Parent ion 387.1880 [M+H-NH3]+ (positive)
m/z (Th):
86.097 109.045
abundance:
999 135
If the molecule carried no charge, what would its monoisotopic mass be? 403.2071. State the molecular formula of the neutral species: C22H27F2N3O2. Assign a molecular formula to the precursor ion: C22H25F2N2O2+. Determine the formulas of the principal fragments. 109.045 C7H6F+, 86.097 C5H12N+. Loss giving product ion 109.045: C15H19FN2O2. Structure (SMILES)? CC(C)(C)C(NC(=O)NC(Cc1ccccc1F)Cc1ccccc1F)C(N)=O. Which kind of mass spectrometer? Bruker timsTOF Pro 2. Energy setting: 40 eV. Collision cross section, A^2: 188.7.
